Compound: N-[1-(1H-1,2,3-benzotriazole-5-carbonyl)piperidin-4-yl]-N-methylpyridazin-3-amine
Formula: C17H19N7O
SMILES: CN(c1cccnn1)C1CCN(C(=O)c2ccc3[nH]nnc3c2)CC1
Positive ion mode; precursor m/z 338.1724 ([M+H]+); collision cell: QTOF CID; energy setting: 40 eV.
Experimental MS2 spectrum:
strong (>30%): 118.0300 146.0358 [C7H4N3O+]
medium (5-30%): 90.0350 [C6H4N+] 110.0723 [C5H8N3+]
weak (<5%): 84.0820 [C5H10N+] 193.1451 [C10H17N4+] 229.1095 [C12H13N4O+]
